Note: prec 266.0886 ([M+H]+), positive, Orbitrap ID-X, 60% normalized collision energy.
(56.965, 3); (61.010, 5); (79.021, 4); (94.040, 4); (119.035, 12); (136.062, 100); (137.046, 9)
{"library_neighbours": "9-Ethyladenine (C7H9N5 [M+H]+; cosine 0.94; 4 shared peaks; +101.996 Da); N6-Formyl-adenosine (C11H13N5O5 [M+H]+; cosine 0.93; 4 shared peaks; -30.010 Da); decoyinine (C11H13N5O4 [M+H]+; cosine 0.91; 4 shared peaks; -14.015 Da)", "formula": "C10H11N5O4", "class": "Imidazopyrimidines / Purines and purine derivatives", "groups": "aldehyde; alcohol; imidazole; pyrimidine", "name": "Adenosine dialdehyde", "smiles": "Nc1ncnc2c1ncn2C(C=O)OC(C=O)CO"}
